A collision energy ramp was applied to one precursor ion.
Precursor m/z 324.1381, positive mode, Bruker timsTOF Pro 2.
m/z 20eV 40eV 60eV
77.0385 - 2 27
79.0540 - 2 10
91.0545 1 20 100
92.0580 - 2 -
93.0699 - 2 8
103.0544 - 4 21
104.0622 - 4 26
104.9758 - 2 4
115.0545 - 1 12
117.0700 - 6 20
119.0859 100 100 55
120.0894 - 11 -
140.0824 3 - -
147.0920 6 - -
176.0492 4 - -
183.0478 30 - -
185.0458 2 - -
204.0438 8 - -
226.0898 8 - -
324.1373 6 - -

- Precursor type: [M+H]+
- Which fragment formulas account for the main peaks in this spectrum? 183.0478 C9H11O2S+, 119.0859 C9H11+, 117.0700 C9H9+, 104.0622 C8H8+, 103.0544 C8H7+, 77.0385 C6H5+
- Which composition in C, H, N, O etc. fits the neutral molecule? C15H21N3O3S
- Common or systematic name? N-[(3-ethyl-1,2,4-oxadiazol-5-yl)methyl]-N,2,4,6-tetramethylbenzene-1-sulfonamide
- Inferred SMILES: n1oc(CN(C)S(=O)(=O)c2c(C)cc(C)cc2C)nc1CC
